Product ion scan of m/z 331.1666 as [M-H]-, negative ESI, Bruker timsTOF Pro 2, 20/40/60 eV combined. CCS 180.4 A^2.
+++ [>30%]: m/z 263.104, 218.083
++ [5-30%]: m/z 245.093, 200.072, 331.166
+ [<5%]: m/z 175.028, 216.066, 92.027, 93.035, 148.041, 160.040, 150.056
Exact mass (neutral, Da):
332.1736
Any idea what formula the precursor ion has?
C18H23N2O4-
Main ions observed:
263.104 C13H15N2O4-, 245.093 C13H13N2O3-, 218.083 C12H12NO3-, 216.066 C12H10NO3-, 200.072 C12H10NO2-
Identify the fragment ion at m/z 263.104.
C13H15N2O4-
Neutral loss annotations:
C5H8 (isoprene (C5H8)) to 263.104
Molecular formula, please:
C18H24N2O4
How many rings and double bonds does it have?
8
Substructures:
amide, alcohol, benzene ring, piperidine, prenyl
Translate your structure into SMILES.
C1CCN(C(=O)c2cccc(OCC=C(C)C)c2)CC1(O)C(N)=O
